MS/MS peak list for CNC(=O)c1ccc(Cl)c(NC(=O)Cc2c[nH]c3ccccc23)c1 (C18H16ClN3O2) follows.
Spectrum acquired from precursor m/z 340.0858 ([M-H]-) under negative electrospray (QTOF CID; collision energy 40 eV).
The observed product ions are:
90.036 229 C6H4N-
118.029 47 C7H4NO-
126.012 218 C6H5ClN-
128.050 219 C9H6N-
130.066 103 C9H8N-
147.056 157 C8H7N2O-
151.991 178 C7H3ClNO-
156.045 27 C10H6NO-
175.051 23 C9H7N2O2-
183.033 999 C8H8ClN2O-
247.087 27 C16H11N2O-
274.099 104 C17H12N3O-
304.111 32 C18H14N3O2-
CCS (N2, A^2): 172.7
